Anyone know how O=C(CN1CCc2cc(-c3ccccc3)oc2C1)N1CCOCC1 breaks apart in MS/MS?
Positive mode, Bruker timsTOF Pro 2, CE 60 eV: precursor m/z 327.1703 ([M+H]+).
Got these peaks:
INTENSE [30-100%]: [100.0759 [C5H10NO+]]
MODERATE [5-30%]: [88.0760 [C4H10NO+] / 141.0701 [C11H9+] / 115.0543 [C9H7+] / 86.0604 [C4H8NO+]]
FAINT [0-5%]: [70.0656 [C4H8N+] / 157.0958 [C7H13N2O2+] / 128.0615 [C10H8+]]
